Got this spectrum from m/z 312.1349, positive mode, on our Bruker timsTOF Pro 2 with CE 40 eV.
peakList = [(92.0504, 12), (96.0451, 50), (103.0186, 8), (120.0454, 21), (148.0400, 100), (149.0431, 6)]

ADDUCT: [M+H]+
FORMULA: C17H17N3O3
SMILES: NC(=O)c1cccc(C(=O)N2CCC(Oc3ccncc3)C2)c1
